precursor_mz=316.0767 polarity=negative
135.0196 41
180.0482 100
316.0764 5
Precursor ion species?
[M-H]-
Which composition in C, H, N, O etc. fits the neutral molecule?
C15H15N3O3S
Write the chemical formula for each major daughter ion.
180.0482 C9H10NOS-, 135.0196 C6H3N2O2-
Ring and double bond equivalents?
10
Putative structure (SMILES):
Cc1cc(NC(=O)C2CC2)sc1C(=O)Nc1ncccc1O
MS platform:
Bruker timsTOF Pro 2
Energy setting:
20 eV
Collision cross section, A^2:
176.4
